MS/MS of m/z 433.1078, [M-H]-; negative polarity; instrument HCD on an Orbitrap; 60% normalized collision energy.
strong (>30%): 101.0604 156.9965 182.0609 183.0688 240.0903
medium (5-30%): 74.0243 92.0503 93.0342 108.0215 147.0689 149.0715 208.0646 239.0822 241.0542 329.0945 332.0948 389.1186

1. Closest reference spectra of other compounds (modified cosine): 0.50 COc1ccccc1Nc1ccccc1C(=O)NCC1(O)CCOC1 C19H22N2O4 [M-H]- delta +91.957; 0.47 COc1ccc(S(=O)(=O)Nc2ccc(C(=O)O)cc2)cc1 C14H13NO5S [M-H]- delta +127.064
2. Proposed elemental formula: C20H22N2O7S
3. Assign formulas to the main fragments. 389.1186 C19H21N2O5S-, 156.9965 C6H5O3S-, 149.0715 C8H9N2O-, 101.0604 C5H9O2-, 93.0342 C6H5O-
4. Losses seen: CO2 (carbon dioxide) to 389.1186
5. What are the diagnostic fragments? 74.0243 = glycinate
6. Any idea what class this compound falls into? Benzoic acids and derivatives
7. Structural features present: carboxylic acid; ester; amide; aniline nitrogen; sulfonamide; benzene ring
8. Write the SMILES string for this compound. CC(C)(C)C(=O)Oc1ccc(S(=O)(=O)Nc2ccccc2C(=O)NCC(=O)O)cc1
9. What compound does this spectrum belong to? Sivelestat
